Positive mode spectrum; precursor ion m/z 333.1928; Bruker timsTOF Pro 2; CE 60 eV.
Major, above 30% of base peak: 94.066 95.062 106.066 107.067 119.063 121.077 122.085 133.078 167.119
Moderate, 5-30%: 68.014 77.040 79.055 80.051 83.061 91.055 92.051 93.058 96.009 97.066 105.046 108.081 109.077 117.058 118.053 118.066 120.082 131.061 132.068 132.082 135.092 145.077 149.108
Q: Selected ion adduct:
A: [M+H]+
Q: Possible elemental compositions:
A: C17H24N4O3 (+2.1 ppm), C15H29N2O4P (-2.9 ppm), C14H25F5N2O (-9.6 ppm); 24 CHNOPSFCl formulas within 10 ppm
Q: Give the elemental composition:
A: C17H24N4O3
Q: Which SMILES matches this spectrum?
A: CC(C)c1nocc1C(=O)NCC1CCCOC1c1ccnn1C
Q: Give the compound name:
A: rac-N-{[(2R,3S)-2-(1-methyl-1H-pyrazol-5-yl)oxan-3-yl]methyl}-3-(propan-2-yl)-1,2-oxazole-4-carboxamide
